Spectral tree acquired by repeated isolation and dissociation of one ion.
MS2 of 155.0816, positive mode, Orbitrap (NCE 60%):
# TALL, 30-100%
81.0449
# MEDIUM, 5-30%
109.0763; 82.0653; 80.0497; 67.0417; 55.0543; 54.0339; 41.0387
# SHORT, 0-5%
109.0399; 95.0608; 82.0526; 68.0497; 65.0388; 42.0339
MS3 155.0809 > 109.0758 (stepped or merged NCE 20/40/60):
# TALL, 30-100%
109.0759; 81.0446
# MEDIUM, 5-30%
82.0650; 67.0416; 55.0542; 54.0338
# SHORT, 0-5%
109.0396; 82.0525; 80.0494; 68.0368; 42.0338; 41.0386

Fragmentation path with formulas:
C7H11N2O2+ -(CH2O2)-> C6H9N2+
ADDUCT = [M+H]+
FORMULA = C7H10N2O2
SMILES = CC(Cc1cnc[nH]1)C(=O)O
